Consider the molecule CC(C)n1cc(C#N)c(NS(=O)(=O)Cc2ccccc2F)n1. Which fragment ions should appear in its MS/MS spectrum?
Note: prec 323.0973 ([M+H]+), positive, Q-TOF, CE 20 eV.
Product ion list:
[
109.045 → 69 = C7H6F+
121.052 → 52
155.003 → 3 = C4H3N4OS+
163.098 → 27
197.049 → 10 = C7H9N4OS+
197.083 → 6
217.089 → 78
259.136 → 100
323.098 → 11 = C14H16FN4O2S+
]
Collision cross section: 166.9
